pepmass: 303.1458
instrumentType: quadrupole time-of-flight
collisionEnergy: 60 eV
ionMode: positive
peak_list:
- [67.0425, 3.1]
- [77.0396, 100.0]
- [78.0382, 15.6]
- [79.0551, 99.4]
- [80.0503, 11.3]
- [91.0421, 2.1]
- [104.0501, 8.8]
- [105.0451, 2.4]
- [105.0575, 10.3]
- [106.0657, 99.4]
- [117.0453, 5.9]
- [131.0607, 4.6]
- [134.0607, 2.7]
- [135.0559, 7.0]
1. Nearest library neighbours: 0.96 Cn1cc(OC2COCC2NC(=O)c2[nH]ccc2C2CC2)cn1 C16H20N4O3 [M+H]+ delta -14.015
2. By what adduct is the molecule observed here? [M+H]+
3. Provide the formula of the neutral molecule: C15H18N4O3
4. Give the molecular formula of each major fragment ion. 135.0559 C7H7N2O+, 131.0607 C8H7N2+, 117.0453 C7H5N2+, 106.0657 C7H8N+, 105.0575 C7H7N+, 104.0501 C7H6N+, 80.0503 C5H6N+, 77.0396 C6H5+
5. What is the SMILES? O=C(NC1COCC1Oc1cn[nH]c1)c1[nH]ccc1C1CC1
